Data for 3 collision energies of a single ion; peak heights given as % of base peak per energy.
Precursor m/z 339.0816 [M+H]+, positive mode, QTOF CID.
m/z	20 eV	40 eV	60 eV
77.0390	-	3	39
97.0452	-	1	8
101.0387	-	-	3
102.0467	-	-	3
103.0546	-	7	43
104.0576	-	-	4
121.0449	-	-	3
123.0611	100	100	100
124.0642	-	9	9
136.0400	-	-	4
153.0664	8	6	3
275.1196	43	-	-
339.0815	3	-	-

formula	C15H15FN2O4S
smiles	COC(=O)c1ccnc(NS(=O)(=O)Cc2ccc(C)c(F)c2)c1
name	methyl 2-[(3-fluoro-4-methylphenyl)methanesulfonamido]pyridine-4-carboxylate
